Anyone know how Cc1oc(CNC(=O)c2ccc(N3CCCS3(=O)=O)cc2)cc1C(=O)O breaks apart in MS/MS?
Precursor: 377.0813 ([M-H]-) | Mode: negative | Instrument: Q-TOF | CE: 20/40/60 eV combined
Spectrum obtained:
110.062 : 10
185.072 : 12
212.060 : 10
213.103 : 12
239.056 : 13
240.091 : 7
241.098 : 24
267.115 : 6
269.130 : 23
305.097 : 9
333.092 : 27
377.082 : 100
